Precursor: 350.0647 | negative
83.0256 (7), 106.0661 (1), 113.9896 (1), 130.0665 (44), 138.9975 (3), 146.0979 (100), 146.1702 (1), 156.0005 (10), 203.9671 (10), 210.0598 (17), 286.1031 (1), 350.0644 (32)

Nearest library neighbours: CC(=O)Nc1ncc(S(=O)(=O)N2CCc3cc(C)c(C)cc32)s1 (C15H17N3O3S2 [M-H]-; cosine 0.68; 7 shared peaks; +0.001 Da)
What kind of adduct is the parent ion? [M-H]-
Neutral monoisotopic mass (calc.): 351.0711
Molecular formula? C15H17N3O3S2
Q: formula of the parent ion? C15H16N3O3S2-
Major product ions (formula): 210.0598 C10H12NO2S-, 146.0979 C10H12N-, 130.0665 C9H8N-
Please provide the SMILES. CC(=O)Nc1ncc(S(=O)(=O)N2c3ccccc3CC2(C)C)s1
MS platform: Bruker timsTOF Pro 2
Energy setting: stepped 20/40/60 eV
Collision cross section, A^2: 178.7
